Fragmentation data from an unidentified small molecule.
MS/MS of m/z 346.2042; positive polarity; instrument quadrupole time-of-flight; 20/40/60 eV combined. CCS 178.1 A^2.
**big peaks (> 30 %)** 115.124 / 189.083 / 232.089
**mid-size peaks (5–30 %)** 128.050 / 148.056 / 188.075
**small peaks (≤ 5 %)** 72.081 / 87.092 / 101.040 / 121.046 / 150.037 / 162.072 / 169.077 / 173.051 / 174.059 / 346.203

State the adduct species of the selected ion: [M+H]+. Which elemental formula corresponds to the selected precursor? C18H25FN5O+. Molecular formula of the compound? C18H24FN5O. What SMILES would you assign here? CN1CCCN(C(=O)NC(c2ccc(F)cc2)c2nccn2C)CC1. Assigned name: N-[(4-fluorophenyl)(1-methyl-1H-imidazol-2-yl)methyl]-4-methyl-1,4-diazepane-1-carboxamide.
